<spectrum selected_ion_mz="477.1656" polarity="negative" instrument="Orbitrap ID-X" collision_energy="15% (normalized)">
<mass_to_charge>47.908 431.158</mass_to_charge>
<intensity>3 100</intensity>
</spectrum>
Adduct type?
[M+HCOO]-
Chemical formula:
C20H24F4N2O4
MS2 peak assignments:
431.158 C20H23F4N2O4-
Neutral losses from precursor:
CH2O2 (formic acid from the adduct) to 431.158
Which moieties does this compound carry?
amide, ketone, carbamate, benzene ring, piperidine, trifluoromethyl, aryl fluoride
Give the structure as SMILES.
CC(C)(C)OC(=O)N1CCC(C(=O)NCC(=O)c2ccc(F)c(C(F)(F)F)c2)CC1
